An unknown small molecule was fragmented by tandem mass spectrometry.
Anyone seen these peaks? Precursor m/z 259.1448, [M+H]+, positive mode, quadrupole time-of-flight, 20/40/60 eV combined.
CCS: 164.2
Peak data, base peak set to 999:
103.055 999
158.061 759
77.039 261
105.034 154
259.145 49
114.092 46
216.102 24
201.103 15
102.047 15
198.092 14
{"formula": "C15H18N2O2", "smiles": "OCCN(Cc1ncc(-c2ccccc2)o1)C1CC1"}
